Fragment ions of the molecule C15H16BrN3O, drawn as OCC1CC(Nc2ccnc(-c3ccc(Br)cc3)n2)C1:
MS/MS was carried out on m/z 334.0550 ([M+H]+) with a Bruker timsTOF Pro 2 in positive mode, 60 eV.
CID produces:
**medium, 5-30%** 155.061 171.079 205.960 249.003
**tall, 30-100%** 69.045 95.061 181.961 232.972 249.998 276.012
